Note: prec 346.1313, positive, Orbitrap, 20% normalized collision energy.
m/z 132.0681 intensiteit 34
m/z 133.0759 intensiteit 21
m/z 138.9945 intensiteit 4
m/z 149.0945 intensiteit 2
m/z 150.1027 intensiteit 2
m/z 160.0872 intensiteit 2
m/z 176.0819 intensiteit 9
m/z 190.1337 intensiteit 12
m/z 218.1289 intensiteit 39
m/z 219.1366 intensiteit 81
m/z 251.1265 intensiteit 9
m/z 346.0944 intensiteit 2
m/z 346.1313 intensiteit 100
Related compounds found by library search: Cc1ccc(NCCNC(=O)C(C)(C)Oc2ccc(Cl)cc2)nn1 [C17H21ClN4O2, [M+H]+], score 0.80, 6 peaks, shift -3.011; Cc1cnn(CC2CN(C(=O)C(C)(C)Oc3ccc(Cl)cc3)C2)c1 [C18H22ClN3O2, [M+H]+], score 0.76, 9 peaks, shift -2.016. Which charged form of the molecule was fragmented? [M+H]+. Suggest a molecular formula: C18H20ClN3O2. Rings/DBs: 10. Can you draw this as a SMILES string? CC(C)(Oc1ccc(Cl)cc1)C(=O)NC1CN(c2ccccn2)C1. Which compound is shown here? 2-(4-chlorophenoxy)-2-methyl-N-[1-(pyridin-2-yl)azetidin-3-yl]propanamide.
